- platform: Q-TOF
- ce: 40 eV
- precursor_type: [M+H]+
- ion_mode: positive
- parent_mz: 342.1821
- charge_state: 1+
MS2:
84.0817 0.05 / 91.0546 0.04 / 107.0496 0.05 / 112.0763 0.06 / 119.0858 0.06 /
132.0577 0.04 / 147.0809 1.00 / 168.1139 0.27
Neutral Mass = 341.1739
Fragments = 168.1139 C8H14N3O+; 147.0809 C10H11O+; 119.0858 C9H11+; 112.0763 C6H10NO+; 107.0496 C7H7O+
Formula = C19H23N3O3
Rdbe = 10
Smiles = o1nc(C)nc1C1CCN(C(=O)C2CCCc3c(O)cccc32)CC1
